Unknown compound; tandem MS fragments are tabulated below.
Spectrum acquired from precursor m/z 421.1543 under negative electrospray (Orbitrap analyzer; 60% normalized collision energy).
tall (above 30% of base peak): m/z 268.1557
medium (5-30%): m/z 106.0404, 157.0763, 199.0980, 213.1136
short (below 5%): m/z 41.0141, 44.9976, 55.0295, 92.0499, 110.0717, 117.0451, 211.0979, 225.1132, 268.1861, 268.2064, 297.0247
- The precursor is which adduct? [M-H]-
- Elemental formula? C22H23ClN6O
- Suggested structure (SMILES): Cc1cc(Nc2ccccc2)nc(N2CCN(C(=O)Nc3ccc(Cl)cc3)CC2)n1
- What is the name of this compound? N-(4-CHLOROPHENYL)-4-[4-METHYL-6-(PHENYLAMINO)PYRIMIDIN-2-YL]PIPERAZINE-1-CARBOXAMIDE
